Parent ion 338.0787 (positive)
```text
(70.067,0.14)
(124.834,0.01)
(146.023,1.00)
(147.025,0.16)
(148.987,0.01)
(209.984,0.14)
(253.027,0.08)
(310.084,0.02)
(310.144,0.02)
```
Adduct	[M+H]+
Candidate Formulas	C12H14F3N3O3S (+1.9 ppm), C9H16ClN7O3S (-2.9 ppm), C9H13ClFN7O4 (+3.8 ppm), C8H13F5N5O2P (-3.8 ppm); 94 CHNOPSFCl formulas within 10 ppm
Formula	C12H14F3N3O3S
Smiles	CCC1C(=O)NCCN1S(=O)(=O)c1ccc(C(F)(F)F)nc1
Name	3-ethyl-4-{[6-(trifluoromethyl)pyridin-3-yl]sulfonyl}piperazin-2-one
Instrument	Bruker timsTOF Pro 2
Collision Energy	40 eV
Ccs	169.3
